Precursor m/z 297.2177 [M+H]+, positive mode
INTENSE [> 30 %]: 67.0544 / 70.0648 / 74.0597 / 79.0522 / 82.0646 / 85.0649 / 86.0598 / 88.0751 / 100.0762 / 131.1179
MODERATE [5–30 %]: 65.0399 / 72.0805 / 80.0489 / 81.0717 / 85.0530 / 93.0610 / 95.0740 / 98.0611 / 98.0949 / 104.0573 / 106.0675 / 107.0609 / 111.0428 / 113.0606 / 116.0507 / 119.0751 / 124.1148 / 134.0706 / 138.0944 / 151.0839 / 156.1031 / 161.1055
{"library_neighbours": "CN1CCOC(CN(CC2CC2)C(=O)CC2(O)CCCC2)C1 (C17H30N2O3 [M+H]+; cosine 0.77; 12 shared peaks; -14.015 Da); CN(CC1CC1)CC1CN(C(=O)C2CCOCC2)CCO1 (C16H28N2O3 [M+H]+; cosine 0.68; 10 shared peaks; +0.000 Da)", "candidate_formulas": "C16H28N2O3 (+1.5 ppm), C11H29ClN6O (+4.3 ppm), C16H28F4 (-7.7 ppm); 11 CHNOPSFCl formulas within 10 ppm", "formula": "C16H28N2O3", "fragments": "100.0762 C5H10NO+; 70.0648 C4H8N+; 67.0544 C5H7+", "smiles": "CN(CC1CC1)CC1CN(C(=O)C2CCCOC2)CCO1", "name": "(cyclopropylmethyl)(methyl){[4-(oxane-3-carbonyl)morpholin-2-yl]methyl}amine", "instrument": "Bruker timsTOF Pro 2", "collision_energy": "60 eV", "ccs": "167.4"}
